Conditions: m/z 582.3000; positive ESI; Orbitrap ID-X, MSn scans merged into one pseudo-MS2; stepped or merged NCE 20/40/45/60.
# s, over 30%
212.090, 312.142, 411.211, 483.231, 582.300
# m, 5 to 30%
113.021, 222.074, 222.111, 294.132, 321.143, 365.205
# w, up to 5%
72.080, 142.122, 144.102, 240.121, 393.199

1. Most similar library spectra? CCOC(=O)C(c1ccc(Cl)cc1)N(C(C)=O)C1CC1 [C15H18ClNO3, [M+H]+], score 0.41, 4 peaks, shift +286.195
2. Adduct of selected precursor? [M+Na]+
3. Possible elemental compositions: C26H45N3O10 (+0.5 ppm), C20H46N7O9P (+2.4 ppm), C26H48ClF2NO7 (+3.7 ppm); 106 CHNOPSFCl formulas within 5 ppm
4. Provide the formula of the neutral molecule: C26H45N3O10
5. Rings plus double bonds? 6
6. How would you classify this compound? Peptidomimetics / Depsipeptides
7. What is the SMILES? CC(O)C(=O)NC(C(=O)OC(C(=O)NC(C(=O)OC(C)C(=O)NC(C(=O)O)C(C)C)C(C)C)C(C)C)C(C)C
